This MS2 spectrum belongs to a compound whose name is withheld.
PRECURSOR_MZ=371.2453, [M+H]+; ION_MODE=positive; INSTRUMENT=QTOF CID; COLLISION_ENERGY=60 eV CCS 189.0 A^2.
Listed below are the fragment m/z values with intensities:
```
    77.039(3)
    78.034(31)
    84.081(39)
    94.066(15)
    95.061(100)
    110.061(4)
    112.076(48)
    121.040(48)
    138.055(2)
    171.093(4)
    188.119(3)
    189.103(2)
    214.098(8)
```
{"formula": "C21H30N4O2", "smiles": "O=C(Nc1ccccn1)C1CCN(C(=O)NCCC2CC3CCC2C3)CC1"}
